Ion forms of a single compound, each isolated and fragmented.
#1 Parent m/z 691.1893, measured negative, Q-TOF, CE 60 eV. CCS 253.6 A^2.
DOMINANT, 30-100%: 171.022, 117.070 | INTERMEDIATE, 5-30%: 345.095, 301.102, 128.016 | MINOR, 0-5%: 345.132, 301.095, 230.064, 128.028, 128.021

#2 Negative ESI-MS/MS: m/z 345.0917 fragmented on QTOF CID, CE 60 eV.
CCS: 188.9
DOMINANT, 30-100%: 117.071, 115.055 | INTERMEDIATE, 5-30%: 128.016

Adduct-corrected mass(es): 346.0983 from 691.1893 as [2M-H]-; 346.0990 from 345.0917 as [M-H]-.
Formula: C17H18N2O4S
Fragments: from the [2M-H]- precursor, 301.102 C16H17N2O2S-; 171.022 C6H7N2O2S-; 128.016 C5H6NOS-; 117.070 C9H9-
Smiles: COCc1nc(C(=O)N2CC(C(=O)O)C(c3ccccc3)C2)cs1
Name: rac-(3R,4R)-1-[2-(methoxymethyl)-1,3-thiazole-4-carbonyl]-4-phenylpyrrolidine-3-carboxylic acid
